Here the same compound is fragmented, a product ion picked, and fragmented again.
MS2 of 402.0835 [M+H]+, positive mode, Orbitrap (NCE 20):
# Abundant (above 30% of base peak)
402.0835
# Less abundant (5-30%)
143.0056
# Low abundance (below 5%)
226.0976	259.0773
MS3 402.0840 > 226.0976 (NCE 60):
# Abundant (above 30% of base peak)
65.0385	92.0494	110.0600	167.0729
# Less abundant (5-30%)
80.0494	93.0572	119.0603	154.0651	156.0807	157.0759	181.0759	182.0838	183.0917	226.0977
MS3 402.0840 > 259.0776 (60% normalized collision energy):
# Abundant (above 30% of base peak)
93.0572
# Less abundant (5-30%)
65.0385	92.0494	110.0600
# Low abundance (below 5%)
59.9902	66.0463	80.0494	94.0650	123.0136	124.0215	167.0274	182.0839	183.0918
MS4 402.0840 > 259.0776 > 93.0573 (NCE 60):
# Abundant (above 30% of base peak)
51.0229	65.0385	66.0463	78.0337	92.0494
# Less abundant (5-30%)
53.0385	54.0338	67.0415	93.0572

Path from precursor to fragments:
C20H18ClFN3OS+ -(C7H6ClFS)-> C13H12N3O+
C20H18ClFN3OS+ -(C7H5ClF)-> C13H13N3OS+ -(C7H6N2OS)-> C6H7N+
1. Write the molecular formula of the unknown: C20H17ClFN3OS
2. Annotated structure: O=c1nc(SCc2c(F)cccc2Cl)c2c(n1Cc1ccccn1)CCC2
